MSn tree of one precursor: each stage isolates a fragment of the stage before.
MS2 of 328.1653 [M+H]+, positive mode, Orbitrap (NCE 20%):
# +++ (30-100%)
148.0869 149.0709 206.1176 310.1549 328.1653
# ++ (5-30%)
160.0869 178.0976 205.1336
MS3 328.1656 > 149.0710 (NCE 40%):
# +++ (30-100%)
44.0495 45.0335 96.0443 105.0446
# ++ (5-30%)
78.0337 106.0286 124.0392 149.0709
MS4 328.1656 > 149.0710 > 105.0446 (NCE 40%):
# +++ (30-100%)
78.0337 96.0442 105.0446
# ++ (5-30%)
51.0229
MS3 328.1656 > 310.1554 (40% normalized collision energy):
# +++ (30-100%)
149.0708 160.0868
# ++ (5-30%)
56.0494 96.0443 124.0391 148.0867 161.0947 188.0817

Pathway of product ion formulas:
C18H22N3O3+ -(C10H13NO2)-> C8H9N2O+ -(C2H4O)-> C6H5N2+
C18H22N3O3+ -(H2O)-> C18H20N3O2+
Question: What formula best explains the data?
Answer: C18H21N3O3
Question: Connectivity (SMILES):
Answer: Cc1ccc(OCC(=O)NCCNC(=O)c2ccccn2)cc1C
